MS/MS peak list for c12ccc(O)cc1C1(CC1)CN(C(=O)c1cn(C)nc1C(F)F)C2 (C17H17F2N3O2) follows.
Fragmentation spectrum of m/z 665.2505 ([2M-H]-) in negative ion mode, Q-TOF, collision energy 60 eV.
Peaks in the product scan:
332.122:100[C17H16F2N3O2-] 172.077:9[C11H10NO-] 185.041:6 131.042:5[C5H5F2N2-] 174.048:4[C6H6F2N3O-] 316.091:3[C16H12F2N3O2-]
Ion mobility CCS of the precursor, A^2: 236.4
